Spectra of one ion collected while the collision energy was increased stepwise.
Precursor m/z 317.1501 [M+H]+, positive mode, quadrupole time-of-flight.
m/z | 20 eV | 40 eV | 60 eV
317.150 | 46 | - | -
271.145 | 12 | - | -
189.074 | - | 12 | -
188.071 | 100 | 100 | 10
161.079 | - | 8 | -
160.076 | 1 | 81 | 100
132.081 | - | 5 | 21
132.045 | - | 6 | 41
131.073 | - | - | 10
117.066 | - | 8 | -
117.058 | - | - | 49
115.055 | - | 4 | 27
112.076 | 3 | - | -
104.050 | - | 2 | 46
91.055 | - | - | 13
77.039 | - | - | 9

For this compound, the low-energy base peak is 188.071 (C11H10NO2+) and the high-energy base peak is 160.076 (C10H10NO+).
FRAGMENTS: 271.145 C16H19N2O2+; 188.071 C11H10NO2+; 160.076 C10H10NO+; 132.081 C9H10N+; 132.045 C8H6NO+; 131.073 C9H9N+; 117.058 C8H7N+; 115.055 C9H7+
FORMULA: C17H20N2O4
SMILES: CC1(C(=O)O)CCN(C(=O)c2cccc(N3CCCC3=O)c2)C1
